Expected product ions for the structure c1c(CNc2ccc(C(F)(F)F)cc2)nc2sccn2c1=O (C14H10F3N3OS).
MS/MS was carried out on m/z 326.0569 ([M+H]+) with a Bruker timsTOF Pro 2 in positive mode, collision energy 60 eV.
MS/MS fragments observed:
68.9950  0.16 = CF3+
83.0291  0.50
95.0243  0.51
109.0453  1.00 = C7H6F+
111.0017  0.19
137.0174  0.43
145.0269  0.29 = C7H4F3+
161.0450  0.14
175.0374  0.51
178.0475  0.11
198.0532  0.21
199.0509  0.11
